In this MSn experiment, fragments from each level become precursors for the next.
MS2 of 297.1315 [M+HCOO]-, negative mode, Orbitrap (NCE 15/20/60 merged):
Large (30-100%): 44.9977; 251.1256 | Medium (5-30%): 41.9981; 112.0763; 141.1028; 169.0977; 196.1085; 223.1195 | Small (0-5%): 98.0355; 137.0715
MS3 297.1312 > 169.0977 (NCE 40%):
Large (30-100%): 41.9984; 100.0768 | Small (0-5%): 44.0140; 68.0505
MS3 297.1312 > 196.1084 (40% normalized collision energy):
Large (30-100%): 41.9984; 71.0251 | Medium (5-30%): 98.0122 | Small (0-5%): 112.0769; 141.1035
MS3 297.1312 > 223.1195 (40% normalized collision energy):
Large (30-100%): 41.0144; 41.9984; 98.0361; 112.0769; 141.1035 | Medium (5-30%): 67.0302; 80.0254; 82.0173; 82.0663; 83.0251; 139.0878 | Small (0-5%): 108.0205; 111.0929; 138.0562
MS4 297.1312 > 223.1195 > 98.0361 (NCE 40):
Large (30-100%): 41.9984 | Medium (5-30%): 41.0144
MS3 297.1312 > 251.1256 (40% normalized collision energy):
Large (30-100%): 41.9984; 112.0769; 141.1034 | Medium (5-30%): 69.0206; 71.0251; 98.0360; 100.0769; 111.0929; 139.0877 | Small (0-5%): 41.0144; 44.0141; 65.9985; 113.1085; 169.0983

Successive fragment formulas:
C11H17N6O4- -(C3H4N4O2)-> C8H13N2O2-
C11H17N6O4- -(CH2N2O2)-> C10H15N4O2-
C11H17N6O4- -(CH2O2)-> C10H15N6O2-
- Which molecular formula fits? C10H16N6O2
- Annotation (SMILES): CC(C)C1C(=O)NCCN1C(=O)Cn1cnnn1
